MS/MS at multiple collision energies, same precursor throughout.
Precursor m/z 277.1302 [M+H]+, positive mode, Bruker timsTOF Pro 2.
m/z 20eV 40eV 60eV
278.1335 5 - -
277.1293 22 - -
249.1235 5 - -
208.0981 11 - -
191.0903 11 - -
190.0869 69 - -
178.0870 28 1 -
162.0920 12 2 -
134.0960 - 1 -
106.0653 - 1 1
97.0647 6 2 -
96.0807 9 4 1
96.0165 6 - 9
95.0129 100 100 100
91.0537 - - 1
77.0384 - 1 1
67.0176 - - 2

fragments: 208.0981 C11H14NO3+; 190.0869 C11H12NO2+; 178.0870 C10H12NO2+; 162.0920 C10H12NO+; 95.0129 C5H3O2+
formula: C13H16N4O3
smiles: c1cn(CC2(O)CCCN(C(=O)c3ccco3)C2)nn1
